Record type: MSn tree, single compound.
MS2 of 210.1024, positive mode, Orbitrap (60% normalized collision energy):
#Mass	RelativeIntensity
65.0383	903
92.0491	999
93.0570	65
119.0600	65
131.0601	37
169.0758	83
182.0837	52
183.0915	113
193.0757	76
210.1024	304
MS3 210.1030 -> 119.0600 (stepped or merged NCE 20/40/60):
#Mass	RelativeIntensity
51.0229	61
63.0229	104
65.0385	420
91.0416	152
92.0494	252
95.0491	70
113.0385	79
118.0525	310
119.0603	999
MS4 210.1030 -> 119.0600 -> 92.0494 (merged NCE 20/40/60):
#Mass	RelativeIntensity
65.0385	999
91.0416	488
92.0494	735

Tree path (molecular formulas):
C13H12N3+ -(C6H5N)-> C7H7N2+ -(CHN)-> C6H6N+
Question: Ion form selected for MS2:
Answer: [M+H]+
Question: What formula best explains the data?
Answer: C13H11N3
Question: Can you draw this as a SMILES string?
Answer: Nc1ccccc1-c1nc2ccccc2[nH]1
